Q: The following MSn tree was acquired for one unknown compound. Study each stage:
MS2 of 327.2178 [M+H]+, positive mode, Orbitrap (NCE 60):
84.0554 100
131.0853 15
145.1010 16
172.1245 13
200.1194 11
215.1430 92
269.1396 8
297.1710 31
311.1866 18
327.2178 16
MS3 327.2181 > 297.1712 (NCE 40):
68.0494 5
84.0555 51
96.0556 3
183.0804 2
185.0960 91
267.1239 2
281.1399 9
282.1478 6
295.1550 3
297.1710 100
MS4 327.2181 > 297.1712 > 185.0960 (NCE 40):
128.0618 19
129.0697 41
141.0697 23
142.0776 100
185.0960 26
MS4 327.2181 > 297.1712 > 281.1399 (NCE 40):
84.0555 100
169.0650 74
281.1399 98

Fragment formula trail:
C19H27N4O+ -(C2H6)-> C17H21N4O+ -(C4H8N4)-> C13H13O+
C19H27N4O+ -(C2H6)-> C17H21N4O+ -(CH4)-> C16H17N4O+
What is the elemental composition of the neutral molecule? C19H26N4O. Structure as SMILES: Cn1nncc1CNC(=O)c1ccc2c(c1)C(C)(C)CCC2(C)C.
